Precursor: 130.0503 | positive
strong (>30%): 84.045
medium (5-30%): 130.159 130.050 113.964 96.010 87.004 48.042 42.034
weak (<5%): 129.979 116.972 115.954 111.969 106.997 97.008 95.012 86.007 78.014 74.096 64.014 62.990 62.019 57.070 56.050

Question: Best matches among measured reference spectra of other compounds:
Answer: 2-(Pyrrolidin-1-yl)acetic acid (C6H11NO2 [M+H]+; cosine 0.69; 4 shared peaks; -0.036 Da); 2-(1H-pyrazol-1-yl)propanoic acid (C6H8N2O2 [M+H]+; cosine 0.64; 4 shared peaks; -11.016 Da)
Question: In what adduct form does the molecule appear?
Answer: [M+H-H2O]+
Question: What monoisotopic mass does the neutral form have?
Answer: 147.0532
Question: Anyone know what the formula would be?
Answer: C5H9NO4
Question: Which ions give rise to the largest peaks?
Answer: 84.045 C4H6NO+; 42.034 C2H4N+
Question: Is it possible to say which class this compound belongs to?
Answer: Organic acids and derivatives > Carboxylic acids and derivatives > Amino acids, peptides, and analogues
Question: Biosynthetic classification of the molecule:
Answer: Amino acids and Peptides > Small peptides
Question: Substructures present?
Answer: carboxylic acid, primary amine
Question: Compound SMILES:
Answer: NC(CCC(=O)O)C(=O)O
Question: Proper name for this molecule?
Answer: L-glutamic acid
Question: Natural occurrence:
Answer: Caenorhabditis elegans, Pisum sativum, Escherichia coli and others
Question: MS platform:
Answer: Orbitrap ID-X
Question: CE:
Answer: NCE 20
